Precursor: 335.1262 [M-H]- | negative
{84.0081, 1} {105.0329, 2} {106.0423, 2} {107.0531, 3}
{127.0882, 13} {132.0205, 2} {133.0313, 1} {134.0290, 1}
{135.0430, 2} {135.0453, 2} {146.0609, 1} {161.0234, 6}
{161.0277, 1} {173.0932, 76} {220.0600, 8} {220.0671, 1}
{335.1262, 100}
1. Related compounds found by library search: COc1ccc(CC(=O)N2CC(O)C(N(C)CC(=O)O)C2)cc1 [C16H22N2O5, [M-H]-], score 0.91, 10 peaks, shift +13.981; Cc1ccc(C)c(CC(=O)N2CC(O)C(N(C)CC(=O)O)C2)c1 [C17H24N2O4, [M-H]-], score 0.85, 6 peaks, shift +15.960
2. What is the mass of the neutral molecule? 336.1321
3. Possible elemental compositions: C13H25Cl2F3N2 (-3.6 ppm), C22H21FS (-3.9 ppm), C16H20N2O6 (+4.0 ppm); 62 CHNOPSFCl formulas within 10 ppm
4. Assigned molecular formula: C16H20N2O6
5. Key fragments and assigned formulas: 173.0932 C7H13N2O3-, 161.0234 C9H5O3-, 127.0882 C6H11N2O-
6. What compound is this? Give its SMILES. CN(CC(=O)O)C1CN(C(=O)Cc2ccc3c(c2)OCO3)CC1O
7. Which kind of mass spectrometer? Bruker timsTOF Pro 2
8. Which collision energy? stepped 20/40/60 eV
9. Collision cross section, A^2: 186.0
